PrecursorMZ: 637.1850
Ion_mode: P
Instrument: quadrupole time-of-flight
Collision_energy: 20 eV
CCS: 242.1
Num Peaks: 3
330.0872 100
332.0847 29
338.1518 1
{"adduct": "[2M+Na]+", "neutral_mass": "307.0975", "formula": "C16H18ClNO3"}
